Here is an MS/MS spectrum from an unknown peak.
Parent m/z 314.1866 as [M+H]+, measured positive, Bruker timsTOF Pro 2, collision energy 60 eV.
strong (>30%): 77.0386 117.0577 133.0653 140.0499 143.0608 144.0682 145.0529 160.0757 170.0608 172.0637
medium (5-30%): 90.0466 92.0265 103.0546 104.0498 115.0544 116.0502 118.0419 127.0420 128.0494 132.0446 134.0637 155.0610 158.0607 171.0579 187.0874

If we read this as [M+H]+, the neutral should be 314.1866 - 1.0073 = 313.1793 Da.
Formula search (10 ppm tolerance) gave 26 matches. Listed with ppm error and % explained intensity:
C9H25FN7O2P +0.6 ppm, 49%
C18H23N3O2 +0.9 ppm, 96%
C13H24ClN7 +3.7 ppm, 59%
C11H20FN9O +5.9 ppm, 70%
C14H19N9 +9.5 ppm, 62%
Of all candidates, C18H23N3O2 explains the product ions best (+0.9 ppm, RDBE 9).
Breaking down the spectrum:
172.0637 C10H8N2O+, loss of C8H16NO
170.0608 C11H8NO+, loss of C7H16N2O
144.0682 C9H8N2+, loss of C9H16NO2
143.0608 C9H7N2+, loss of C9H17NO2
77.0386 C6H5+, loss of C12H19N3O2; phenyl
Cleaved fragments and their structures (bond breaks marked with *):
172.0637 *c1c[nH]nc1-c1ccc(OC)cc1
144.0682 *c1ccc(-c2n[nH]cc2*)cc1
143.0608 *c1ccc(-c2n[nH]cc2*)cc1
77.0386 *c1ccc(*)cc1
The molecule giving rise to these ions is COc1ccc(-c2n[nH]cc2CN2CCOC(C3CC3)C2)cc1 (C18H23N3O2).
